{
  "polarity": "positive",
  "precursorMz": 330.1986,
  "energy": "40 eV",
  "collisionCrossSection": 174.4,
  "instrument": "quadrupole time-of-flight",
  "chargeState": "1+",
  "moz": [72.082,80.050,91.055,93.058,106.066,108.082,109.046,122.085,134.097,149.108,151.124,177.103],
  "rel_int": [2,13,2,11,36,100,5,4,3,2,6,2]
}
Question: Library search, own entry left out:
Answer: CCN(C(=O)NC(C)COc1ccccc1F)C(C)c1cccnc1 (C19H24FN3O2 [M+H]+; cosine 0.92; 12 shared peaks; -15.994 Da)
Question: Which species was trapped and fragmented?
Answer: [M+H]+
Question: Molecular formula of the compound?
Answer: C19H24FN3O
Question: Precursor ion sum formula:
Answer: C19H25FN3O+
Question: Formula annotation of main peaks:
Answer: 109.046 C7H6F+, 93.058 C6H7N+
Question: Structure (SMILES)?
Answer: C(C)N(C(=O)NC(C)Cc1ccccc1F)C(C)c1cccnc1
